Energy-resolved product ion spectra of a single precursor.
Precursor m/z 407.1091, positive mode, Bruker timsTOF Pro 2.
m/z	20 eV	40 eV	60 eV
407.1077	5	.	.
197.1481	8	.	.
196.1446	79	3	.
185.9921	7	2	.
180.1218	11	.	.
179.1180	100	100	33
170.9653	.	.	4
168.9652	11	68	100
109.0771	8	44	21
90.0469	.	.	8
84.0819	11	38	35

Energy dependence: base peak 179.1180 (C10H15N2O+) at low CE -> 168.9652 (C7H6Br+) at high CE.
How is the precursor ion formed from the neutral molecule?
[M+H]+
Top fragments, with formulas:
196.1446 C10H18N3O+; 179.1180 C10H15N2O+; 168.9652 C7H6Br+; 109.0771 C6H9N2+; 84.0819 C5H10N+
Provide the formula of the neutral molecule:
C18H23BrN4O2
Connectivity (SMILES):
CC(C)c1nc(C2(NC(=O)NCc3ccc(Br)cc3)CCCC2)no1
Identified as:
1-[(4-bromophenyl)methyl]-3-{1-[5-(propan-2-yl)-1,2,4-oxadiazol-3-yl]cyclopentyl}urea
